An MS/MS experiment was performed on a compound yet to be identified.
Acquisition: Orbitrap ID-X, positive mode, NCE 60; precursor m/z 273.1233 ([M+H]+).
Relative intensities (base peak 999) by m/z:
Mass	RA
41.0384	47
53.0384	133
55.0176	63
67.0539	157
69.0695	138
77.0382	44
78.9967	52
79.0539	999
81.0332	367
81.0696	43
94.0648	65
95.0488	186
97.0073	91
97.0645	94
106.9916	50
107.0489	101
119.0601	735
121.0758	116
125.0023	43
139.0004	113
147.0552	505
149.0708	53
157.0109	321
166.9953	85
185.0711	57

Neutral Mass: 272.1161
Precursor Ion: C15H17N2O3+
Fragments: 147.0552 C8H7N2O+, 119.0601 C7H7N2+, 79.0539 C6H7+
Formula: C15H16N2O3
Rdbe: 9
Groups: amide, lactam, benzene ring
Smiles: O=C1CN(C(=O)C2CC3CCC2O3)c2ccccc2N1
